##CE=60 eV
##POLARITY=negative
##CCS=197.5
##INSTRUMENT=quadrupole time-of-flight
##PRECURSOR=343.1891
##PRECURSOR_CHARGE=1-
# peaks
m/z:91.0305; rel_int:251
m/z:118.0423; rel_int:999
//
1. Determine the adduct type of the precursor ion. [M-H]-
2. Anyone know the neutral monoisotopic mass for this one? 344.1961
3. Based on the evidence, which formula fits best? C17H24N6O2
4. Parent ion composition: C17H23N6O2-
5. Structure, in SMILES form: CC(C)(C)NC(=O)N1CCC(NC(=O)c2ccc3nncn3c2)CC1
